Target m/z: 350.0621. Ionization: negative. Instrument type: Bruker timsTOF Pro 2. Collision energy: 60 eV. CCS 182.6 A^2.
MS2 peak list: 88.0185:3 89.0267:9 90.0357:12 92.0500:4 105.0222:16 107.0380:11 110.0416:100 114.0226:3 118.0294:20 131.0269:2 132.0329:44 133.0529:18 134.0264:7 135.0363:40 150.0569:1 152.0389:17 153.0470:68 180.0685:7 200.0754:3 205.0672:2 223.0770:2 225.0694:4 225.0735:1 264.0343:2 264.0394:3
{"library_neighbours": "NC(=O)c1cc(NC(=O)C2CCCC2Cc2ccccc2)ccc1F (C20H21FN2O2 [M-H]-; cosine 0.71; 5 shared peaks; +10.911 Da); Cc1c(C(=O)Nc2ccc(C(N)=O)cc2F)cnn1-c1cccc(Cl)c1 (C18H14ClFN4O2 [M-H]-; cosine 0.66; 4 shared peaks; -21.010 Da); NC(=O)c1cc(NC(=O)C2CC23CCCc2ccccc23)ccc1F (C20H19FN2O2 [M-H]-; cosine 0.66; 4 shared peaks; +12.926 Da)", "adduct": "[M-H]-", "neutral_mass": "351.0689", "formula": "C15H14FN3O4S", "fragments": "153.0470 C7H6FN2O-; 132.0329 C7H4N2O-; 110.0416 C6H5FN-", "smiles": "CC(=O)Nc1ccc(S(=O)(=O)Nc2ccc(C(N)=O)cc2F)cc1"}
